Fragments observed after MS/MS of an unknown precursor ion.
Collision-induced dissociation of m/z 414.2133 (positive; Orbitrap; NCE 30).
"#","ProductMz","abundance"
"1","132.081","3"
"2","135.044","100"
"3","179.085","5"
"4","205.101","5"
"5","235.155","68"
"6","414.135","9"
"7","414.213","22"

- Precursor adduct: [M+H]+
- Calc. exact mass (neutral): 413.2063
- Which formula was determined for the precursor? C21H28N5O4+
- Interpreted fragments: 235.155 C12H19N4O+, 135.044 C8H7O2+
- Interpret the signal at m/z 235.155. C12H19N4O+
- Which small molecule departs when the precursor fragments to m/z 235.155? C9H9NO3
- Which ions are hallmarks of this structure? 135.044 = methylenedioxybenzyl or methoxybenzoyl
- Predicted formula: C21H27N5O4
- How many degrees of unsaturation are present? 11
- Contained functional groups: amide, tertiary amine, benzene ring, piperidine
- Can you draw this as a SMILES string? Cn1nc(C2CCN(CC(=O)NCc3ccc4c(c3)OCO4)CC2)n(C2CC2)c1=O
